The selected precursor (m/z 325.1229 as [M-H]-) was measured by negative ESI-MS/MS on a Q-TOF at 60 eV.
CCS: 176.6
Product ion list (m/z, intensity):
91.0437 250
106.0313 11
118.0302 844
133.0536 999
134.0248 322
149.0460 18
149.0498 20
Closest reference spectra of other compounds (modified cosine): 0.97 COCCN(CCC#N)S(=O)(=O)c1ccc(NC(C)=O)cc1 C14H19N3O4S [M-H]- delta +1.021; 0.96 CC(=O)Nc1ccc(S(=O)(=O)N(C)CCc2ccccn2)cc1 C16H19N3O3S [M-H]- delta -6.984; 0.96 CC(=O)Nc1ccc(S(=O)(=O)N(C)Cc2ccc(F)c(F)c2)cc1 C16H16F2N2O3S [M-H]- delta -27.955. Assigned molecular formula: C15H22N2O4S. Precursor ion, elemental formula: C15H21N2O4S-. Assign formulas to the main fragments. 133.0536 C8H7NO-, 118.0302 C7H4NO-, 91.0437 C6H5N-. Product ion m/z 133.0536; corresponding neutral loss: C7H14NO3S. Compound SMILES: CC(=O)Nc1ccc(S(=O)(=O)N2CCCCC2C(C)O)cc1.
